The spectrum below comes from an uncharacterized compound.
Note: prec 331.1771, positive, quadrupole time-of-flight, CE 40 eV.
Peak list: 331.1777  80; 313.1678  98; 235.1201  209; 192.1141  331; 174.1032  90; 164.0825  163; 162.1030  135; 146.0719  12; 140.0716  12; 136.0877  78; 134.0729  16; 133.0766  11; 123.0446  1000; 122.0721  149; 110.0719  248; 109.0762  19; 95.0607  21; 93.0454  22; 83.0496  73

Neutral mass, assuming [M+H]+: 331.1771 - 1.0073 = 330.1698 Da.
38 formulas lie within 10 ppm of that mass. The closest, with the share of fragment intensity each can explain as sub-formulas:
C10H22N10OS -0.2 ppm, 100%
C14H23FN4O4 -1.5 ppm, 100%
C17H22N4O3 +1.9 ppm, 100%
Tie-break: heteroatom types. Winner C17H22N4O3 (+1.9 ppm, RDBE 9); runner-up C10H22N10OS needs more element kinds.
Annotated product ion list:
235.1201 C11H15N4O2+, loss of C6H8O
192.1141 C10H14N3O+, loss of C7H9NO2
164.0825 C8H10N3O+, loss of C9H13NO2
162.1030 C9H12N3+, loss of C8H11NO3
123.0446 C7H7O2+, loss of C10H16N4O
122.0721 C6H8N3+, loss of C11H15NO3
110.0719 C5H8N3+, loss of C12H15NO3
We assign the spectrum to 3,5-dimethyl-N-[(3S,4S)-3-[(2-methylpyrimidin-4-yl)amino]oxan-4-yl]furan-2-carboxamide, formula C17H22N4O3, SMILES Cc1nccc(NC2COCCC2NC(=O)c2oc(C)cc2C)n1.
